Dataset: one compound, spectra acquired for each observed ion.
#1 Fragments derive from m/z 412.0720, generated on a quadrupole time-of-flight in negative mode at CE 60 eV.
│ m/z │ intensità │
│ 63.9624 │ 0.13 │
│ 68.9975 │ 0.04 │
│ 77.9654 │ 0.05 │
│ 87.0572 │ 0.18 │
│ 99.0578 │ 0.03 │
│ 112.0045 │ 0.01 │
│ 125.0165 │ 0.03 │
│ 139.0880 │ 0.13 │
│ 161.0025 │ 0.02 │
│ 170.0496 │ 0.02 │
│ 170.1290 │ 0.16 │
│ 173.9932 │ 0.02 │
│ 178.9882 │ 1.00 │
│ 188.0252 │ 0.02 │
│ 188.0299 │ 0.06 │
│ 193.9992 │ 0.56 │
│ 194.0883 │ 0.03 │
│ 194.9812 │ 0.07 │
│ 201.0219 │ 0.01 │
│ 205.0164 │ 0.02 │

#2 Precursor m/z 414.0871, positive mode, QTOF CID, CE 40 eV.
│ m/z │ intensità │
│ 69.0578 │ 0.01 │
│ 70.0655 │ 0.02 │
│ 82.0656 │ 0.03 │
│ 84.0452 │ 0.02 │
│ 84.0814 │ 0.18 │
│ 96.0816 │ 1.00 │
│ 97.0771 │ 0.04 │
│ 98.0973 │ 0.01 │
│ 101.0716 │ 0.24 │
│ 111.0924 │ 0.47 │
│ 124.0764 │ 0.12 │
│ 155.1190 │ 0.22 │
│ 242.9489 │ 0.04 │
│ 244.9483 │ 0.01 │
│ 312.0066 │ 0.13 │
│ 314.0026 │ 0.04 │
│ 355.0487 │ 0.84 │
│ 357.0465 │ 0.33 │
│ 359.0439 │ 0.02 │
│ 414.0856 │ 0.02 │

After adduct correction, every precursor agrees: 413.0793 from 412.0720 as [M-H]-, 413.0798 from 414.0871 as [M+H]+.
Formula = C15H19ClF3N3O3S
Fragments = from the [M+H]+ precursor, 355.0487 C13H15ClF3N2O2S+; 155.1190 C8H15N2O+; 111.0924 C6H11N2+; 101.0716 C4H9N2O+; 96.0816 C6H10N+
Smiles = CNC(=O)CN1CCC(NS(=O)(=O)c2ccc(Cl)cc2C(F)(F)F)CC1
Name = 2-{4-[4-chloro-2-(trifluoromethyl)benzenesulfonamido]piperidin-1-yl}-N-methylacetamide
